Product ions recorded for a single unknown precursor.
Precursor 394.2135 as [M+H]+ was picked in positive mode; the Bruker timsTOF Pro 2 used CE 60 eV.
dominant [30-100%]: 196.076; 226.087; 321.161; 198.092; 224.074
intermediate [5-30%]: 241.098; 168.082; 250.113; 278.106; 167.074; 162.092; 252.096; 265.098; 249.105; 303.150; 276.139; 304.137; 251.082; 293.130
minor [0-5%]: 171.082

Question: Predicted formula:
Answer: C23H27N3O3
Question: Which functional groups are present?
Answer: amide; benzene ring; pyridine
Question: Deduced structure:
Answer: C1COc2ccc(-c3cncc(C(=O)NC4(C(=O)N(C)C)CCCCC4)c3)cc21
